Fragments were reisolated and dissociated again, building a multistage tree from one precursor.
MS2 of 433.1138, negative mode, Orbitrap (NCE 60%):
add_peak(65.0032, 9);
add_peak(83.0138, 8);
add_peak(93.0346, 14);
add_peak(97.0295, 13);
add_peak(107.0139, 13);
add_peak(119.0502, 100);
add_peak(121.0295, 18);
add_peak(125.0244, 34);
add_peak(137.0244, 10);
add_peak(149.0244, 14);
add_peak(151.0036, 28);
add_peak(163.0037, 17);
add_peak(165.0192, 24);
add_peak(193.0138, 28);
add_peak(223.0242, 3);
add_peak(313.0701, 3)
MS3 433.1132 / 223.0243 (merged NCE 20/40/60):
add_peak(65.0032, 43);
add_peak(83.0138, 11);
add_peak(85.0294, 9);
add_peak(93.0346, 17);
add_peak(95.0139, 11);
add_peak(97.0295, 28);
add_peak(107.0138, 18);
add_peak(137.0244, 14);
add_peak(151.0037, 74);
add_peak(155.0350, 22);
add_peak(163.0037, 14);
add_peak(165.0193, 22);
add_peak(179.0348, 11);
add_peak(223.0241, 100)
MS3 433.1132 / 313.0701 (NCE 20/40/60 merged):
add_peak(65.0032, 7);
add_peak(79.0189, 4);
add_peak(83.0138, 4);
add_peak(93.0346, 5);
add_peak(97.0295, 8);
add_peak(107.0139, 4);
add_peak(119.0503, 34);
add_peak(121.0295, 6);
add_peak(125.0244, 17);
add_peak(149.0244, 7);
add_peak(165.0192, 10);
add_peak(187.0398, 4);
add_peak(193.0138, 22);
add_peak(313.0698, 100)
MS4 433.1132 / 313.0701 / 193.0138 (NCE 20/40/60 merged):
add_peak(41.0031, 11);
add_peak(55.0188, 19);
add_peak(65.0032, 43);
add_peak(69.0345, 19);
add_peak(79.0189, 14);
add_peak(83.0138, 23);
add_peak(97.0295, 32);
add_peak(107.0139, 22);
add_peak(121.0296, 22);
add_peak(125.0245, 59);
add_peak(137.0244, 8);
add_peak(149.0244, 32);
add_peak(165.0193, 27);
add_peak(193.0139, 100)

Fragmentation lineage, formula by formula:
C21H21O10-, minus C11H14O4 gives C10H7O6-
C21H21O10-, minus C4H8O4 gives C17H13O6-, minus C8H8O gives C9H5O5-
Ion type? [M-H]-. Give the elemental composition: C21H22O10. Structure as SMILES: O=C1CC(c2ccc(O)cc2)Oc2cc(O)c(C3OC(CO)C(O)C(O)C3O)c(O)c21. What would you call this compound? Naringenin-6-C-glucoside.
